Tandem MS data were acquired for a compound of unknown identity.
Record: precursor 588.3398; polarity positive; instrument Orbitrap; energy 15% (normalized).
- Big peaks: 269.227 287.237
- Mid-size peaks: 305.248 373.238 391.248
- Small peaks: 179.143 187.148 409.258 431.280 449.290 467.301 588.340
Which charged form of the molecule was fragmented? [M+NH4]+. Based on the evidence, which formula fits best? C29H46O11. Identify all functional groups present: carboxylic acid, ester, alcohol, glycoside. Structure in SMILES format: C=C1C(OC2OC(CO)C(O)C(O)C2O)CC2C(C)(C)C(O)CCC2(C)C1CCC(C)=CCOC(=O)CC(=O)O.
